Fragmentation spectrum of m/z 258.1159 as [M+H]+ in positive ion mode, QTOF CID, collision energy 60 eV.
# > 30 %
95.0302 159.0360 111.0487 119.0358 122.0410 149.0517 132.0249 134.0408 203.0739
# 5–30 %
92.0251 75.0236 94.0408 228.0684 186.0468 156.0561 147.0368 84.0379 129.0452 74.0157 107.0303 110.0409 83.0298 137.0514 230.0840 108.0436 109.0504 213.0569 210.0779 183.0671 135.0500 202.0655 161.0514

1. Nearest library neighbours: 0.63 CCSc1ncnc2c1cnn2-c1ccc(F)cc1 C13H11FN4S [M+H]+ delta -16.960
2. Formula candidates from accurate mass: C12H19NO3S (+0.2 ppm), C10H13F2N5O (-0.8 ppm), C13H12FN5 (+3.7 ppm); 17 CHNOPSFCl formulas within 10 ppm
3. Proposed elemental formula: C13H12FN5
4. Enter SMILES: CCn1cnc2c(Nc3ccc(F)cc3)ncnc21
